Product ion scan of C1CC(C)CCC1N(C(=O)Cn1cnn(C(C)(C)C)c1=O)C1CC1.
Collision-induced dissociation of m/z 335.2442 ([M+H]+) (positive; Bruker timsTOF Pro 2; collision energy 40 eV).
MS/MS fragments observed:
279.1814,3 "C14H23N4O2+"
183.0882,20 "C7H11N4O2+"
165.0772,3 "C7H9N4O+"
154.1596,24 "C10H20N+"
152.1437,3 "C10H18N+"
126.0303,100 "C4H4N3O2+"
98.0354,66 "C3H4N3O+"
97.1017,11 "C7H13+"
70.0402,6 "C2H4N3+"
